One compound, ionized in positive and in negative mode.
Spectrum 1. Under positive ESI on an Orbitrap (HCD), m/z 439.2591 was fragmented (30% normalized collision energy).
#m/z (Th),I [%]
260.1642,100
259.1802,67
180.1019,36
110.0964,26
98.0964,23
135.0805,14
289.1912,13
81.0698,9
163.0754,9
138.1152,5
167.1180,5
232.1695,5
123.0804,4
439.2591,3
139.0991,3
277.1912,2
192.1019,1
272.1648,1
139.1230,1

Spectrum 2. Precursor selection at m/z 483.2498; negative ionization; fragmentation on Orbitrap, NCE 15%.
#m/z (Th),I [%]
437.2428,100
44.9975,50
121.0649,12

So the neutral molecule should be 438.2518 from 439.2591 as [M+H]+, 438.2516 from 483.2498 as [M+HCOO]-.
{"formula": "C26H34N2O4", "fragments": "from the [M+HCOO]- precursor, 437.2428 C26H33N2O4-", "smiles": "Cc1ccc(C)c(OCC(=O)NC2CCCCC2NC(=O)COc2cc(C)ccc2C)c1"}
